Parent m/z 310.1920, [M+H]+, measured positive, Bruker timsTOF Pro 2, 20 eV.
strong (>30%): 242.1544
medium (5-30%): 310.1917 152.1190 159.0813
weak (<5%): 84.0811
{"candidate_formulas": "C19H23N3O (+2.0 ppm), C9H24FN9S (-3.9 ppm), C13H25F2N3O3 (-5.4 ppm), C14H23F4N3 (+6.2 ppm); 16 CHNOPSFCl formulas within 10 ppm", "formula": "C19H23N3O", "name": "1-({1-[2-(3-methylphenyl)cyclopropanecarbonyl]pyrrolidin-2-yl}methyl)-1H-pyrazole", "smiles": "Cc1cccc(C2CC2C(=O)N2CCCC2Cn2cccn2)c1"}
